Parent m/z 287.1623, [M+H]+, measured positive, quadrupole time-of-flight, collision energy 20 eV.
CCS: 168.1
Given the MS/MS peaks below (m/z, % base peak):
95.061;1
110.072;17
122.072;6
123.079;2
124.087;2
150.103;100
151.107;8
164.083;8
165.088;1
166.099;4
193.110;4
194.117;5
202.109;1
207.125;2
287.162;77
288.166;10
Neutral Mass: 286.1542
Formula: C14H18N6O
Groups: lactam, tertiary amine, pyrazole
Smiles: CN(Cc1cnccn1)C1CCN(c2cnn(C)c2)C1=O
